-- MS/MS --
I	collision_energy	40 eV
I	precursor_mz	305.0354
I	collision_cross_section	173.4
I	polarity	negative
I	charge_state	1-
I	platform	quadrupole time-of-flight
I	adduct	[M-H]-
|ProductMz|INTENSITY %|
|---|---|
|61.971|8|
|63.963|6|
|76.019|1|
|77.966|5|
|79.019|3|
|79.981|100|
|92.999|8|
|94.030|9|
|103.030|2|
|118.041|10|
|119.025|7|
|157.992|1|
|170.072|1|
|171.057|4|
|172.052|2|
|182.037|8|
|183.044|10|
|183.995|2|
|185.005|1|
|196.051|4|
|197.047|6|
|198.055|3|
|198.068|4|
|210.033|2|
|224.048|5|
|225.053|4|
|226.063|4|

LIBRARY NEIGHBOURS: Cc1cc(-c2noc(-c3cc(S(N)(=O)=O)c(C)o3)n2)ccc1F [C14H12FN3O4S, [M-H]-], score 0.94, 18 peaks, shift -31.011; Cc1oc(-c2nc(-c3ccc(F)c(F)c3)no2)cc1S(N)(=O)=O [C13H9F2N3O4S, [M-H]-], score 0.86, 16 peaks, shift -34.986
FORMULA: C12H10N4O4S
GROUPS: sulfonamide; pyridine; furan
SMILES: Cc1oc(-c2nc(-c3ccncc3)no2)cc1S(N)(=O)=O
